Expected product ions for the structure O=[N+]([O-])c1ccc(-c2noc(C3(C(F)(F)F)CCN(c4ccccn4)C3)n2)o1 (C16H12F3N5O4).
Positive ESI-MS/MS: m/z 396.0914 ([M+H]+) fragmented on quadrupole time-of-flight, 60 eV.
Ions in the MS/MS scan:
107.061	100
78.034	65
137.021	53
109.026	50
195.073	48
175.067	46
89.020	39
215.079	26
119.061	20
145.076	17
117.015	11
148.056	9
CCS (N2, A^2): 177.9
